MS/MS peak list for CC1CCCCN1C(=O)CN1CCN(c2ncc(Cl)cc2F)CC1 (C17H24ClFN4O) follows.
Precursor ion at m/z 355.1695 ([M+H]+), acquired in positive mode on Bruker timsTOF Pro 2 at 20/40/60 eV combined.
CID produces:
x=70.0657; relInt=27; label=C4H8N+ | x=82.0655; relInt=148; label=C5H8N+ | x=98.0840; relInt=68; label=C5H10N2+ | x=129.9860; relInt=98; label=C5H2ClFN+ | x=147.0125; relInt=33; label=C5H5ClFN2+ | x=156.9972; relInt=51; label=C6H3ClFN2+ | x=171.0128; relInt=66; label=C7H5ClFN2+ | x=173.0283; relInt=383; label=C7H7ClFN2+ | x=185.0283; relInt=55; label=C8H7ClFN2+ | x=197.0283; relInt=40; label=C9H7ClFN2+ | x=198.0239; relInt=73; label=C8H6ClFN3+ | x=199.0440; relInt=338; label=C9H9ClFN2+ | x=213.0472; relInt=179 | x=228.0706; relInt=999; label=C10H12ClFN3+ | x=355.1709; relInt=737; label=C17H25ClFN4O+
